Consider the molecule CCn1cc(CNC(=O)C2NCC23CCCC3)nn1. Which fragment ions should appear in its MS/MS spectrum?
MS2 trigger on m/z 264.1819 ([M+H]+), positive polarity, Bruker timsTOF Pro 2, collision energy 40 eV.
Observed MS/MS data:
WEAK (<5%):
94.0655 [C6H8N+],100.0765,127.0981 [C5H11N4+]
MEDIUM (5-30%):
77.0393 [C6H5+],82.0658 [C5H8N+],91.0553 [C7H7+],93.0705 [C7H9+],95.0865 [C7H11+]
STRONG (>30%):
79.0548 [C6H7+],81.0706 [C6H9+],109.0652 [C7H9O+],110.0970 [C7H12N+]
